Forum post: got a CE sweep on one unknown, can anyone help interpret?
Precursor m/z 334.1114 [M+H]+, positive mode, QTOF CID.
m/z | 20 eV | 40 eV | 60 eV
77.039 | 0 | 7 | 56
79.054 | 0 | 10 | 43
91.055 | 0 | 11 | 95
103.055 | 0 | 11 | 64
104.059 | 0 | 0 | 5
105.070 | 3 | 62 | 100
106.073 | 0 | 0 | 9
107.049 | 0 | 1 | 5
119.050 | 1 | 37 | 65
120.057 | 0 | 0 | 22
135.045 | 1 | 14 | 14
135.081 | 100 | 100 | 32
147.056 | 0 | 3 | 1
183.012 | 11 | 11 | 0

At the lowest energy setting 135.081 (C9H11O+) is the base peak; at the highest, 105.070 (C8H9+) is.
Annotate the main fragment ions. 183.012 C8H7O3S+; 135.081 C9H11O+; 119.050 C8H7O+; 105.070 C8H9+; 103.055 C8H7+; 91.055 C7H7+; 79.054 C6H7+; 77.039 C6H5+. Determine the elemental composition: C17H19NO4S. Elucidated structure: COc1ccccc1CCNS(=O)(=O)c1ccc2c(c1)CCO2.
